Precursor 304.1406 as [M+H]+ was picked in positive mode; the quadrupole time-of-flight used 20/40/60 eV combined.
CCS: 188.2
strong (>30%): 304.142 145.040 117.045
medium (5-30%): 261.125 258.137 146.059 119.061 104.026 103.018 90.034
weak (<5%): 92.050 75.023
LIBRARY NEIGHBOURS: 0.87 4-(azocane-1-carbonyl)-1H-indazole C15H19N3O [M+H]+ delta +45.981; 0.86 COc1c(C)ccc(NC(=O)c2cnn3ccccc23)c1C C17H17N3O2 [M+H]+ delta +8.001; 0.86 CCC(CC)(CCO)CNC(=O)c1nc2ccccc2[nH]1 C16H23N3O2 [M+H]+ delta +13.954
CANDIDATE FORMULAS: C14H17N5O3 (+0.6 ppm), C11H18FN5O4 (-3.2 ppm), C8H22ClN5O5 (+7.8 ppm); 29 CHNOPSFCl formulas within 10 ppm
FORMULA: C14H17N5O3
FRAGMENTS: 258.137 C13H16N5O+, 146.059 C9H8NO+, 103.018 C7H3O+, 90.034 C6H4N+, 75.023 C6H3+
NEUTRAL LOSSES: CH2O2 (formic acid (or H2O + CO)) to 258.137
GROUPS: carboxylic acid; amide; benzene ring
SMILES: CC(C)CC(NC(=O)c1ccc(-n2cnnn2)cc1)C(=O)O
